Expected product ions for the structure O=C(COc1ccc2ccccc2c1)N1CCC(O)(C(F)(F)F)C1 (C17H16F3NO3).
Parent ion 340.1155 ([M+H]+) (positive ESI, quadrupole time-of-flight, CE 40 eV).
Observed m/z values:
# strong, > 30 %
127.0546 [C10H7+],128.0686 [C4H9F3N+],129.0703 [C10H9+],144.0573 [C10H8O+],157.0650 [C11H9O+],168.0634 [C6H9F3NO+]
# medium, 5–30 %
85.0525 [C4H7NO+],86.0604 [C4H8NO+],115.0536 [C9H7+],138.0526 [C5H7F3N+],150.0524 [C6H7F3N+],154.0482 [C5H7F3NO+],155.0557 [C5H8F3NO+],156.0633 [C5H9F3NO+],180.0631 [C7H9F3NO+],181.0466 [C7H8F3O2+],185.0601 [C12H9O2+],197.0666 [C7H10F3NO2+],234.0312
CCS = 179.1
